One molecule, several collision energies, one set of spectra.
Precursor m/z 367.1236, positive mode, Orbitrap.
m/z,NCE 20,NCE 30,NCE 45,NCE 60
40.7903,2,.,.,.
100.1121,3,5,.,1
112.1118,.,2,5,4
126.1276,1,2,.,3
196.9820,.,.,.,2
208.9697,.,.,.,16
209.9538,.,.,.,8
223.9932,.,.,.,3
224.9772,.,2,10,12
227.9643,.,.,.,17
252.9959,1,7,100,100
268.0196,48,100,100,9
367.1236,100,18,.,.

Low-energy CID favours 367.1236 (C18H24ClN2O2S+), whereas high-energy CID favours 252.9959 (C11H8ClNO2S+).
Give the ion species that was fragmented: [M+H]+
Fragment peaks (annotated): 268.0196 C12H11ClNO2S+; 252.9959 C11H8ClNO2S+; 224.9772 C10H6ClO2S+; 208.9697 C9H4ClNOS+
Formula: C18H23ClN2O2S
Elucidated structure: s1c(C(=O)NCCN2CCCCC2C)c(OC)c2ccc(Cl)cc12
Substance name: 6-chloro-3-methoxy-N-[2-(2-methylpiperidin-1-yl)ethyl]-1-benzothiophene-2-carboxamide
